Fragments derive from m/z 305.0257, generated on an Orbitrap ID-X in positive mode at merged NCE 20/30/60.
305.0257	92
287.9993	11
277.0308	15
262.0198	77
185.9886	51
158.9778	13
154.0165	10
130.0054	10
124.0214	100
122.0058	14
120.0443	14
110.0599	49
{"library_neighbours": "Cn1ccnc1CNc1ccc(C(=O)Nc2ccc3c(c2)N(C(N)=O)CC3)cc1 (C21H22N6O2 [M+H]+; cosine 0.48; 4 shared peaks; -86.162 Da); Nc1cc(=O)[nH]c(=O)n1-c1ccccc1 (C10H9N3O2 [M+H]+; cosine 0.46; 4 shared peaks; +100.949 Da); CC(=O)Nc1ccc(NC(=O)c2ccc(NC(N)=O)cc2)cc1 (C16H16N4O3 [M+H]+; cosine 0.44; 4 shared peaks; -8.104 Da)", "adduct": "[M+H]+", "neutral_mass": "304.0186", "formula": "C13H9ClN4OS", "precursor_ion": "C13H10ClN4OS+", "rdbe": "11", "name": "7-chloro-2-[(2-pyridinylmethyl)sulfanyl]-4H-pyrido[1,2-a][1,3,5]triazin-4-one", "smiles": "O=c1nc(SCc2ccccn2)nc2ccc(Cl)cn12"}
